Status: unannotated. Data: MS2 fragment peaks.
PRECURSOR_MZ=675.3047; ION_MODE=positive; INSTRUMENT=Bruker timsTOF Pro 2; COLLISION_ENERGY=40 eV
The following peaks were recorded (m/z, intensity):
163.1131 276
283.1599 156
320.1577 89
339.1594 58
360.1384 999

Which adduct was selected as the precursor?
[2M+H]+
MONOISOTOPIC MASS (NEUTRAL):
337.1489
Formula, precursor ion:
C36H43F4N2O6+
Which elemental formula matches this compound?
C18H21F2NO3
Putative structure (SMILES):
CC1(C(=O)N2CCC(c3ccccc3C(=O)O)CC2)CC(F)(F)C1
Identity:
2-[1-(3,3-difluoro-1-methylcyclobutanecarbonyl)piperidin-4-yl]benzoic acid
